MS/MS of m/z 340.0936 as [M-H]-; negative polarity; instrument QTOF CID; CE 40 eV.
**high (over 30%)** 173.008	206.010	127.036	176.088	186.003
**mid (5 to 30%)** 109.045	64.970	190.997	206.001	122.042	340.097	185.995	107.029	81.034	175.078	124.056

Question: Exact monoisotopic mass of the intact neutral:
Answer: 341.1010
Question: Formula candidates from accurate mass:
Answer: C15H17F2N3O2S (-0.2 ppm), C12H24ClN3O2S2 (+3.0 ppm), C21H15N3S (+6.5 ppm), C9H15F3N7O2P (+9.3 ppm); 78 CHNOPSFCl formulas within 10 ppm
Question: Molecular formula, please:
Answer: C15H17F2N3O2S
Question: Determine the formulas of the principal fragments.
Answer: 206.010 C7H6F2NO2S-; 186.003 C7H5FNO2S-; 173.008 C7H6FO2S-; 127.036 C7H5F2-; 109.045 C7H6F-
Question: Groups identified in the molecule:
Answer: sulfonamide, benzene ring, imidazole, aryl fluoride
Question: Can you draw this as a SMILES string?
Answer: c1cn2c(n1)CC(CNS(=O)(=O)c1cc(C)c(F)cc1F)CC2
